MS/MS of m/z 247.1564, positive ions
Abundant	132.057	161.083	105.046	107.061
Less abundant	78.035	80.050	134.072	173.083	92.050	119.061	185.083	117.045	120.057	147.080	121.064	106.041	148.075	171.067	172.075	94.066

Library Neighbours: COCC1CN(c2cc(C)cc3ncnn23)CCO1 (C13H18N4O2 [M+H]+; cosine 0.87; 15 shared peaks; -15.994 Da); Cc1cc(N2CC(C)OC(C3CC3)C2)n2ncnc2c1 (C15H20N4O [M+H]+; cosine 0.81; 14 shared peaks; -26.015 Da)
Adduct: [M+H]+
Formula: C13H18N4O
Smiles: COC1CCN(c2cc(C)cc3ncnn23)CC1
Instrument: Bruker timsTOF Pro 2
Collision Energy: 60 eV
